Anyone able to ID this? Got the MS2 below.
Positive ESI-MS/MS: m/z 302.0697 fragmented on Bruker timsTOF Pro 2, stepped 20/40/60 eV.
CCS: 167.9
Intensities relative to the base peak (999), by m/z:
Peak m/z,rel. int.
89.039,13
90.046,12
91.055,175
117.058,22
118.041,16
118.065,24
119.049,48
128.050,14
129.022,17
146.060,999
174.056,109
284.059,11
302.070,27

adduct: [M+H]+
formula: C15H12ClN3O2
smiles: N(C(=O)CN1Cc2ccccc2C1=O)c1ccc(Cl)cn1
